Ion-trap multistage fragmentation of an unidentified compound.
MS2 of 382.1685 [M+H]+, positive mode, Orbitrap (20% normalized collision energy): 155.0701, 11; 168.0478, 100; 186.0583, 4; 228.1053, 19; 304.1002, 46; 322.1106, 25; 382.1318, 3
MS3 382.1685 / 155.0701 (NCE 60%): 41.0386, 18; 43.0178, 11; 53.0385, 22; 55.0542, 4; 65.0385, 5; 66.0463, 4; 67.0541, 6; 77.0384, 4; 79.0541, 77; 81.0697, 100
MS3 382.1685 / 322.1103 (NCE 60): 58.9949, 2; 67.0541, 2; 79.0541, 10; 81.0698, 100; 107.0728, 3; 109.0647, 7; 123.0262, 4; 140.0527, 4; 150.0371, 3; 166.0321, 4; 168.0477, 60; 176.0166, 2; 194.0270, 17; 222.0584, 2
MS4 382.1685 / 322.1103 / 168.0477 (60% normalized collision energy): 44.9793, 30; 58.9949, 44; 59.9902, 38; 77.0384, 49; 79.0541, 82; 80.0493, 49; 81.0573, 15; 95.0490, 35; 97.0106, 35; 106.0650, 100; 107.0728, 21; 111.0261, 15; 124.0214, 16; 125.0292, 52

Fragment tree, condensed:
C19H28NO5S+, minus C11H17NO2S gives C8H11O3+
C19H28NO5S+, minus C3H8O gives C16H20NO4S+, minus C8H10O3 gives C8H10NOS+
- What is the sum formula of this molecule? C19H27NO5S
- Proposed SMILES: C1CCC(C(=O)Nc2sc(C)c(CC)c2C(=O)OC(C)C)C(C(=O)O)C1
